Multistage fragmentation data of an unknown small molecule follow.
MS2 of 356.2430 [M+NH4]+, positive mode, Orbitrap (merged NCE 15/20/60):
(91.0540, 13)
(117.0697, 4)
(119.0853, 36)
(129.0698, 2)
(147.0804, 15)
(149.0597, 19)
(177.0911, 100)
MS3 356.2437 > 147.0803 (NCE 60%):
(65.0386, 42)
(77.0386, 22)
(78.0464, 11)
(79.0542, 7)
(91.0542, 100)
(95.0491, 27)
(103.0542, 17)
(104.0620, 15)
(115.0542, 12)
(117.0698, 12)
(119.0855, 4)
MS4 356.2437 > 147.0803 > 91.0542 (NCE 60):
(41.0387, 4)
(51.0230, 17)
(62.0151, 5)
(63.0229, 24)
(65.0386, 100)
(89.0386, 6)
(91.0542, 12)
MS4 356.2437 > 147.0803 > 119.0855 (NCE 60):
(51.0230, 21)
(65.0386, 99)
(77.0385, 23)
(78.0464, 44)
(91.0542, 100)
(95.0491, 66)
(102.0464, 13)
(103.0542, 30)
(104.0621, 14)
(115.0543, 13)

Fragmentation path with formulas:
C19H34NO5+ -(C9H23NO4)-> C10H11O+ -(C3H4O)-> C7H7+
C19H34NO5+ -(C9H23NO4)-> C10H11O+ -(CO)-> C9H11+
formula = C19H30O5
class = Organoheterocyclic compounds > Benzodioxoles
smiles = CCCCOCCOCCOCc1cc2c(cc1CCC)OCO2
name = Piperonyl butoxide
